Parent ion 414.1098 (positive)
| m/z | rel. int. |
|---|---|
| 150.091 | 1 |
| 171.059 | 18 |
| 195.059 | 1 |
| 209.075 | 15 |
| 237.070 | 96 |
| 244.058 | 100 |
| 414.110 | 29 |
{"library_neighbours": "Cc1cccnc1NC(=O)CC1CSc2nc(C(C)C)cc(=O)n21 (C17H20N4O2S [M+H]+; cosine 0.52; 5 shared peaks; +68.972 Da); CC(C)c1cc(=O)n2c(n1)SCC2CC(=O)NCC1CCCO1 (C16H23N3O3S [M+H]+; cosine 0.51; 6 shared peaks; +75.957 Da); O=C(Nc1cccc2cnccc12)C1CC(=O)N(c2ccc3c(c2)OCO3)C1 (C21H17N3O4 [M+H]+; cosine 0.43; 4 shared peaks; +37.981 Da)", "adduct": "[M+H]+", "candidate_formulas": "C20H22ClF2NO2S (-0.6 ppm), C18H18F3N3O3S (+1.0 ppm), C15H17ClFN7O4 (+2.6 ppm), C12H19F3N7O2PS (+3.5 ppm); 102 CHNOPSFCl formulas within 5 ppm", "formula": "C18H18F3N3O3S", "smiles": "c1(NC(=O)CC2CSc3nc(C(C)C)cc(=O)n32)ccc(OC(F)(F)F)cc1", "instrument": "Orbitrap ID-X", "collision_energy": "NCE 30%"}
